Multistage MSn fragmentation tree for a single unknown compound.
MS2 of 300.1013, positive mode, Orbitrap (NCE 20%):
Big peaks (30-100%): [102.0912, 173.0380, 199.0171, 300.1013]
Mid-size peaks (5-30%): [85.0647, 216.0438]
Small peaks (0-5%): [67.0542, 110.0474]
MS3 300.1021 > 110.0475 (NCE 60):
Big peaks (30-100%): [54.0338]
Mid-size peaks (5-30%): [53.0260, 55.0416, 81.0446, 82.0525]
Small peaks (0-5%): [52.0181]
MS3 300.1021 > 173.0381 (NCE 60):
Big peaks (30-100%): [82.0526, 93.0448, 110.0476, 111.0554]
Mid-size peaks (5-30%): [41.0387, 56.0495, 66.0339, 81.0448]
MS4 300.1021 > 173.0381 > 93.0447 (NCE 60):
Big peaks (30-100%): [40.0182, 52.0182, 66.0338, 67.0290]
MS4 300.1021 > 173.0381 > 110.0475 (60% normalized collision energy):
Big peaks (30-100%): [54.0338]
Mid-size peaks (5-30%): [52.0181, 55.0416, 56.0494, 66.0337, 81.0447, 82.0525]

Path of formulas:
C12H18N3O4S+ -(C7H12NO3S)-> C5H6N2O+
C12H18N3O4S+ -(C6H9NO2)-> C6H9N2O2S+ -(CH4O2S)-> C5H5N2+
C12H18N3O4S+ -(C6H9NO2)-> C6H9N2O2S+ -(CH3OS)-> C5H6N2O+
adduct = [M+H]+
formula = C12H17N3O4S
smiles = CS(=O)(=O)c1ccc(NC(=O)NC2CCOCC2)cn1
